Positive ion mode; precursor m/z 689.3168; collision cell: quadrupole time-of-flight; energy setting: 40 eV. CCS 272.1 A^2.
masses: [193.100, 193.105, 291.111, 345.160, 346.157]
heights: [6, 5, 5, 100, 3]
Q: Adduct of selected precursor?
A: [2M+H]+
Q: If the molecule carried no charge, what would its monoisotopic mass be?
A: 344.1536
Q: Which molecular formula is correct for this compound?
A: C19H21FN2O3
Q: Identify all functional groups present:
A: amide, benzene ring, pyridine, aryl fluoride
Q: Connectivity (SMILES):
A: CC(NC(=O)c1ccc(=O)n(C)c1)c1ccc(OCC2CC2)c(F)c1
